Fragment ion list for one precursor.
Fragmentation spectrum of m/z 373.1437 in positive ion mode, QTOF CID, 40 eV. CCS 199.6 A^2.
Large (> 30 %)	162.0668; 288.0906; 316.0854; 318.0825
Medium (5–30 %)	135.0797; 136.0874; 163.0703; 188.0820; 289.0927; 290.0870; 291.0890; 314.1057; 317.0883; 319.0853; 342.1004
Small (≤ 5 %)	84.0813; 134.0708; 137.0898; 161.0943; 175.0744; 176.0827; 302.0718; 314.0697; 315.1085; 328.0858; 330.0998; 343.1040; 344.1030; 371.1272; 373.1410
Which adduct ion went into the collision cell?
[M+H]+
Formula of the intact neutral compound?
C19H21ClN4O2
Q: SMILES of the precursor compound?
c1(N2CCN(C)CC2)ccc(NC(=O)C2Cc3cc(Cl)ccc3O2)cn1
